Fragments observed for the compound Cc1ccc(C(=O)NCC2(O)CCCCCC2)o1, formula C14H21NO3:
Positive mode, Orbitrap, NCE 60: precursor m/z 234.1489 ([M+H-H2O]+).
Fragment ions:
41.0384:28 53.0383:147 55.0540:51 65.0383:24 67.0539:496 79.0538:25 81.0695:70 83.0488:32 109.0280:999 109.1008:26
